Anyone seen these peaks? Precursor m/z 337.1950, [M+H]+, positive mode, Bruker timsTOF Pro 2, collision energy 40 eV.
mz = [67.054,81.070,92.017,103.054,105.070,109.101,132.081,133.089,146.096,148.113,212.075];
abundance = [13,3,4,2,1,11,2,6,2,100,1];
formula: C18H28N2O2S
fragments: 148.113 C10H14N+, 133.089 C9H11N+, 109.101 C8H13+, 92.017 C2H6NOS+, 67.054 C5H7+
smiles: CC(NC1CCC12CCCC2)c1ccc(S(=O)(=O)N(C)C)cc1
